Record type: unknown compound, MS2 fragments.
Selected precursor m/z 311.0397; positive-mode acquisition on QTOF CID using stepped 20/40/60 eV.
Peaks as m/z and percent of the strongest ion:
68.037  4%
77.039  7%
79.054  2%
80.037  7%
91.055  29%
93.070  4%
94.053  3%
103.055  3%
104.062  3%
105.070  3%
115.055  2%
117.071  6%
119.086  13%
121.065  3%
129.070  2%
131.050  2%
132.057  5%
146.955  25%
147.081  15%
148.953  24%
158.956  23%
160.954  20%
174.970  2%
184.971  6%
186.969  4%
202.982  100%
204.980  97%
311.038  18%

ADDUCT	[M+H]+
FORMULA	C13H15BrN2O2
SMILES	Cc1ccc(OCC(O)Cn2cc(Br)cn2)cc1
